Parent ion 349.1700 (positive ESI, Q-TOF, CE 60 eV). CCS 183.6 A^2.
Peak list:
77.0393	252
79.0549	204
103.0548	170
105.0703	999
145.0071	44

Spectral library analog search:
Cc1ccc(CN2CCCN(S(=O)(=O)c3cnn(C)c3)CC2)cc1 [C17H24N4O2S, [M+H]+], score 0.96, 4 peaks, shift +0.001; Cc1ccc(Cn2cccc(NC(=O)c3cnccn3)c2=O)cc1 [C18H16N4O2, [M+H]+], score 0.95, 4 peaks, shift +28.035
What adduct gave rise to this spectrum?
[M+H]+
Formulas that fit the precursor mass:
C17H24N4O2S (+2.1 ppm), C16H26ClF5 (-4.6 ppm), C16H28O6S (+5.9 ppm), C10H27ClFN6O2P (+6.2 ppm); 57 CHNOPSFCl formulas within 10 ppm
Identify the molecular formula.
C17H24N4O2S
Can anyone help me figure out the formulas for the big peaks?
145.0071 C4H5N2O2S+, 105.0703 C8H9+, 103.0548 C8H7+, 79.0549 C6H7+, 77.0393 C6H5+
Anything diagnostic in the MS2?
77.0393 = phenyl
Resolved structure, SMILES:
O=S(=O)(c1cnn(C)c1)N1CCC(NCc2ccccc2C)CC1
